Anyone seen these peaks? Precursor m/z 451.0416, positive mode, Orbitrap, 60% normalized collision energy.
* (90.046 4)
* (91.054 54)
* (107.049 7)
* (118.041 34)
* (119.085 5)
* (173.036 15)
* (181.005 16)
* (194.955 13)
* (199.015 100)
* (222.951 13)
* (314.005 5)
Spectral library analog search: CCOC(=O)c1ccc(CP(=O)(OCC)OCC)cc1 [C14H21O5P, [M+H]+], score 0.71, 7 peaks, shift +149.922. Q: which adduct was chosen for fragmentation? [M+H]+. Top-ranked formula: C19H20BrN2O4P. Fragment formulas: 314.005 C15H11BrN2O+, 222.951 C8H4BrN2O+, 194.955 C7H4BrN2+, 107.049 C7H7O+, 91.054 C7H7+. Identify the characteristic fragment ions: 91.054 = benzyl/tropylium. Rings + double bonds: 11. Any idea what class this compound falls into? Anilides. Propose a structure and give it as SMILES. CCOP(=O)(Cc1ccc(C(=O)Nc2ccc(Br)cc2C#N)cc1)OCC. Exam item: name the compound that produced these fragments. Ibrolipim.
